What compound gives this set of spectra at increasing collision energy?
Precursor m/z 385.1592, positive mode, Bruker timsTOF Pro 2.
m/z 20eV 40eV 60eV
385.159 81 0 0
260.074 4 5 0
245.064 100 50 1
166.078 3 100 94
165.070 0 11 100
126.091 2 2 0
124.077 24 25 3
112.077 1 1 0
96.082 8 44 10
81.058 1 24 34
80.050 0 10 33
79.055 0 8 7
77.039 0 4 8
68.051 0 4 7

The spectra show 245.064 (C14H13O2S+) as the strongest signal at low energy, with 165.070 (C13H9+) taking its place at high energy.
Adduct: [M+H]+
Fragments: 245.064 C14H13O2S+, 166.078 C13H10+, 165.070 C13H9+, 124.077 C7H10NO+, 96.082 C6H10N+, 81.058 C5H7N+, 80.050 C5H6N+
Formula: C21H24N2O3S
Smiles: CCc1onc(C)c1CNC(c1ccccc1)c1cccc(S(C)(=O)=O)c1
